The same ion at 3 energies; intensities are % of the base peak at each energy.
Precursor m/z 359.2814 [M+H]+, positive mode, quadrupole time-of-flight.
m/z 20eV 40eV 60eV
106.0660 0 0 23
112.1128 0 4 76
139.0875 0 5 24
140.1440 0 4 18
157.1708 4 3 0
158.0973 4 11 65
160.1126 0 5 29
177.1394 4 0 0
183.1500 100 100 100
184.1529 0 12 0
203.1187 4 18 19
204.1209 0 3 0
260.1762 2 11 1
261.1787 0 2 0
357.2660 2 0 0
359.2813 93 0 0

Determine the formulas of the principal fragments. 260.1762 C15H22N3O+; 203.1187 C12H15N2O+; 183.1500 C10H19N2O+; 160.1126 C11H14N+; 158.0973 C11H12N+; 140.1440 C9H18N+; 139.0875 C7H11N2O+; 112.1128 C7H14N+. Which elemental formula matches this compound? C21H34N4O. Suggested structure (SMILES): CC1CCN(CCCNC(=O)NCC2CCN(c3ccccc3)C2)CC1.
